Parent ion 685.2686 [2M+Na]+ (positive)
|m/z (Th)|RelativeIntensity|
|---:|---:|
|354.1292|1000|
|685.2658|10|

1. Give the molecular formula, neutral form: C16H20F3NO3
2. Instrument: Bruker timsTOF Pro 2
3. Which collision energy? 20 eV
4. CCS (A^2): 270.9
